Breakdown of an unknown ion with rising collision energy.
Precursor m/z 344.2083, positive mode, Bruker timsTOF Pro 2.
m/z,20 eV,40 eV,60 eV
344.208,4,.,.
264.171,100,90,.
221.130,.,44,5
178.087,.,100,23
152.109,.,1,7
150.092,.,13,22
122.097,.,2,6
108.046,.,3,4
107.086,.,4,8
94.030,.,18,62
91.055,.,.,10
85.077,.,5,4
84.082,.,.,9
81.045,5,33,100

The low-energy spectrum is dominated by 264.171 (C14H22N3O2+), the high-energy spectrum by 81.045 (C4H5N2+).
Adduct: [M+H]+
Fragments: 264.171 C14H22N3O2+; 221.130 C12H17N2O2+; 178.087 C10H12NO2+; 150.092 C9H12NO+; 94.030 C5H4NO+; 81.045 C4H5N2+
Formula: C18H25N5O2
Smiles: CC(C)Cc1cc(C(=O)N2CCN(Cc3cn[nH]c3)CC2)cc(O)n1
Name: 6-(2-methylpropyl)-4-{4-[(1H-pyrazol-4-yl)methyl]piperazine-1-carbonyl}pyridin-2-ol
